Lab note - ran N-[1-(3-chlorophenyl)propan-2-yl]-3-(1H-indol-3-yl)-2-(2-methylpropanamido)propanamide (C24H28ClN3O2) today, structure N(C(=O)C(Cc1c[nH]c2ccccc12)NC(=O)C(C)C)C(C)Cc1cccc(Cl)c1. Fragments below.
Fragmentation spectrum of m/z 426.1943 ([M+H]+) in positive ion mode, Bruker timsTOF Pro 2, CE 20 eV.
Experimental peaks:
S [above 30% of base peak]: 170.0736 [C9H13ClN+]; 229.1343 [C14H17N2O+]; 257.1291 [C15H17N2O2+]
M [5-30%]: 159.0920 [C10H11N2+]; 188.0707; 239.1189
W [below 5%]: 153.0471 [C9H10Cl+]; 187.0868 [C11H11N2O+]; 426.1942 [C24H29ClN3O2+]
